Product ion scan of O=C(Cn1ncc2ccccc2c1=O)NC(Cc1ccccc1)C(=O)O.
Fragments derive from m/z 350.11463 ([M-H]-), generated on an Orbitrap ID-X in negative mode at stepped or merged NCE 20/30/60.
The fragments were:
large (> 30 %): 145.03950, 147.04390, 164.07033, 175.08623, 350.11208. medium (5–30 %): 41.99793, 72.00830, 91.05442, 116.04956, 118.06525, 132.04437, 144.04432, 159.05511, 187.04983, 219.07622, 221.09551.
